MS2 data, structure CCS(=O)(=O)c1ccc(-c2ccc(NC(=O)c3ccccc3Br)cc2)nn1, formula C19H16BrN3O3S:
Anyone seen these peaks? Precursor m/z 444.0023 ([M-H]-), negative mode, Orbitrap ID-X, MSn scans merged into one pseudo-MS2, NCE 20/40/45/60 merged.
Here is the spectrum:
<peaks>
    444.0025:27
    397.9510:3
    253.0283:9
    224.0828:9
    209.0387:42
    194.0153:3
    184.0404:20
    156.0457:4
    155.0046:3
    145.0770:2
    130.0536:4
    107.0377:7
    91.0427:3
    78.9182:100
    63.9623:12
    41.0031:2
</peaks>
